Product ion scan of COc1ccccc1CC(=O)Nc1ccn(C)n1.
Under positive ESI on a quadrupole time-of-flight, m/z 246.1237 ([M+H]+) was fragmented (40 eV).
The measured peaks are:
Strong (> 30 %): m/z 91.054 [C7H7+] / 98.072 [C4H8N3+] / 121.065 [C8H9O+]
Medium (5–30 %): m/z 81.045 [C4H5N2+] / 93.070 [C7H9+]
Weak (≤ 5 %): m/z 65.038 [C5H5+] / 77.039 [C6H5+] / 83.047
Collision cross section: 154.1
